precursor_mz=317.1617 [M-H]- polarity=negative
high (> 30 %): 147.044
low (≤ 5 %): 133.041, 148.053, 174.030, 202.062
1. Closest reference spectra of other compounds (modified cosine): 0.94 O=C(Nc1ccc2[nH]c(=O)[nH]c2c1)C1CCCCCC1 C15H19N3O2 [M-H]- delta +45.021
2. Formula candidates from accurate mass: C16H22N4O3 (-0.7 ppm), C11H23ClN8O (+2.0 ppm), C9H19FN10O2 (+4.2 ppm); 24 CHNOPSFCl formulas within 10 ppm
3. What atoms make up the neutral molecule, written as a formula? C16H22N4O3
4. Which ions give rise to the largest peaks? 148.053 C7H6N3O-
5. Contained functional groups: amide, tertiary amine, benzene ring, morpholine, imidazole
6. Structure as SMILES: CC1CN(C(C)C(=O)Nc2ccc3[nH]c(=O)[nH]c3c2)CC(C)O1
7. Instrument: Bruker timsTOF Pro 2
8. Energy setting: 60 eV
9. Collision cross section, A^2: 182.7
